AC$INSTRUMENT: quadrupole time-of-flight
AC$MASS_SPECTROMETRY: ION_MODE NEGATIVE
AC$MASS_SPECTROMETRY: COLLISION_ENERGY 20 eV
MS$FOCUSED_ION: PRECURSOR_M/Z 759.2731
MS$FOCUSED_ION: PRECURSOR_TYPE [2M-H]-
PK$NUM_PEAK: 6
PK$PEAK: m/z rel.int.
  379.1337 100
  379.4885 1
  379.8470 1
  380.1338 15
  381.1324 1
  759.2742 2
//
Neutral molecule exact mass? 380.1406
Predicted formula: C18H24N2O5S
Formula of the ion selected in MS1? C36H47N4O10S2-
